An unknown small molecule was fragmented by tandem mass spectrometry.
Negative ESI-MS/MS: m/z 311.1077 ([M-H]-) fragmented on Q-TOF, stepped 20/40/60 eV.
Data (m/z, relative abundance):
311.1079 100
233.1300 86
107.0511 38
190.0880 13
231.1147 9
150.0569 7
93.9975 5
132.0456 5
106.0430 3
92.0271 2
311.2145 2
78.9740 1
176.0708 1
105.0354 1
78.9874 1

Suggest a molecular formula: C14H20N2O4S. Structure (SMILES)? Cc1ccc(C(=O)NCC2CCN(S(C)(=O)=O)C2)c(O)c1.
